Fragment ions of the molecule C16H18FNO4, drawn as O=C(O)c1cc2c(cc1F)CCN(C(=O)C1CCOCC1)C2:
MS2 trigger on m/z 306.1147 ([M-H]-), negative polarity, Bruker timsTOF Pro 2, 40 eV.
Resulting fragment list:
strong (>30%): 242.1190
medium (5-30%): 130.0661 262.1254
weak (<5%): 101.0400 103.0553
CCS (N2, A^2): 181.8
